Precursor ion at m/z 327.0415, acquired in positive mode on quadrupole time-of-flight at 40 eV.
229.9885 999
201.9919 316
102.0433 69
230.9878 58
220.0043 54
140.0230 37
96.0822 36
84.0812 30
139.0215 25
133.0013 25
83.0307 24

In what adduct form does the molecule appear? [M+H-NH3]+. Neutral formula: C14H12F3N3O2S. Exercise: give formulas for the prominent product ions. 229.9885 C9H3F3NOS+; 201.9919 C8H3F3NS+; 102.0433 C3H6N2O2+. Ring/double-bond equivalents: 9. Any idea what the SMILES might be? NC(=O)C1CCCN1C(=O)c1cccc2sc(C(F)(F)F)nc12.
